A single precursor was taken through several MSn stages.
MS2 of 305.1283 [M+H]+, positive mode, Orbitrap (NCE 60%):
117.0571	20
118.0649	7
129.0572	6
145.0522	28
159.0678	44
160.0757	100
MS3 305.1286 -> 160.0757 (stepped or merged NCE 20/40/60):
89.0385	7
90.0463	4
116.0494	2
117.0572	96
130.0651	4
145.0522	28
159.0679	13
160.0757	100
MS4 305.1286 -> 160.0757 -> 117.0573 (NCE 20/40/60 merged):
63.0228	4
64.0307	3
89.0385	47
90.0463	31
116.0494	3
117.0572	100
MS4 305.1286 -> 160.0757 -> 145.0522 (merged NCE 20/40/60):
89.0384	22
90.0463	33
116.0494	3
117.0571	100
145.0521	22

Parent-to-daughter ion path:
C19H17N2O2+ -(C9H7NO)-> C10H10NO+ -(C2H3O)-> C8H7N+
C19H17N2O2+ -(C9H7NO)-> C10H10NO+ -(CH3)-> C9H7NO+
FORMULA: C19H16N2O2
SMILES: COc1ccc2nccc(C(=O)N3Cc4ccccc4C3)c2c1
